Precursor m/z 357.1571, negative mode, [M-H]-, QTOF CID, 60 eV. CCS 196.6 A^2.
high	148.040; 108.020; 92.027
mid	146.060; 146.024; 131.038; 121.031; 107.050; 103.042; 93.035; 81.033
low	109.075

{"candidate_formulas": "C18H22N4O4 (+0.8 ppm), C17H27ClN2O4 (-4.4 ppm), C16H27FN4S2 (-4.9 ppm); 67 CHNOPSFCl formulas within 10 ppm", "formula": "C18H22N4O4", "groups": "amide; methoxy; benzene ring; pyrazole", "name": "2-[(3-methoxyphenyl)formamido]-N-{1-[(oxolan-2-yl)methyl]-1H-pyrazol-4-yl}acetamide", "smiles": "c1ccc(C(=O)NCC(=O)Nc2cnn(CC3CCCO3)c2)cc1OC"}
